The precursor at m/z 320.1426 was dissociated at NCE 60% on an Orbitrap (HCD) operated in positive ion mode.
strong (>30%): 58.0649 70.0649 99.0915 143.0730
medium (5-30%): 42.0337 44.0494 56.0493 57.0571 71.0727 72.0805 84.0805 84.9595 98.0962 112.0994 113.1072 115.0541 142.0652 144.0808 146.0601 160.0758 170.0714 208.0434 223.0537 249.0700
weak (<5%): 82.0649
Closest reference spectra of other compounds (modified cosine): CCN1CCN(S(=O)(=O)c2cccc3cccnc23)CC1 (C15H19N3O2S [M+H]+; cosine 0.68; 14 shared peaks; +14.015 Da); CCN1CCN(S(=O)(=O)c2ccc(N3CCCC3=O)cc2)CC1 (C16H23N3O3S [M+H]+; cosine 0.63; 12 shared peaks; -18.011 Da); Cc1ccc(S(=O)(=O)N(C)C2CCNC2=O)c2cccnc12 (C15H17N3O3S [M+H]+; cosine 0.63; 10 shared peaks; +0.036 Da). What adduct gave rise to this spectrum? [M+H]+. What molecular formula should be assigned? C16H21N3O2S. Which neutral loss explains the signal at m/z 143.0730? C6H13N2O2S. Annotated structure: Cc1cncc2cccc(S(=O)(=O)N3CCCNCC3C)c12.
